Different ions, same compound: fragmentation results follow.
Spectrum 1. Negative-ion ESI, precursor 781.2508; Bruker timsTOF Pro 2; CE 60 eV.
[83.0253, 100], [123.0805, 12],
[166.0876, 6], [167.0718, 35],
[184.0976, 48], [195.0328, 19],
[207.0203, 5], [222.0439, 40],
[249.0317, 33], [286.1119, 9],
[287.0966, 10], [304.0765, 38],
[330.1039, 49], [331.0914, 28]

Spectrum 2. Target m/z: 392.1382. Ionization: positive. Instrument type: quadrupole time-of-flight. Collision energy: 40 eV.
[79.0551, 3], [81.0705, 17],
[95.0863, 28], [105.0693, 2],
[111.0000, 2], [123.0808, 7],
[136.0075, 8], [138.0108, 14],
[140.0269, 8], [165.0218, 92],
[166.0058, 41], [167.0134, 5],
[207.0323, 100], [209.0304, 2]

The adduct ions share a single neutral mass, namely 391.1290 from 781.2508 as [2M-H]-; 391.1309 from 392.1382 as [M+H]+.
What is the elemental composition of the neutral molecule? C19H22ClN3O4. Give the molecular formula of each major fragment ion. from the [2M-H]- precursor, 222.0439 C10H9ClN3O-; 195.0328 C9H8ClN2O-; 184.0976 C9H14NO3-; 167.0718 C9H11O3-; 83.0253 C3H3N2O-. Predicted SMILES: Cc1nc(C(NC(=O)CC2CCC(C(=O)O)CC2)c2ccc(Cl)cc2)no1.
